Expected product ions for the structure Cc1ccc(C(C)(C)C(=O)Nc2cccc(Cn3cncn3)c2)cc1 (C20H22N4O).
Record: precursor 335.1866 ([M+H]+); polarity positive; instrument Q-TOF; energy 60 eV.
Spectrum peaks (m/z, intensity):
tall (> 30 %): m/z 105.071
medium (5–30 %): m/z 133.102 91.055 93.071 77.040 79.055 103.055
short (≤ 5 %): m/z 117.071 119.086 165.070 194.098 118.078 208.113
Collision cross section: 190.3
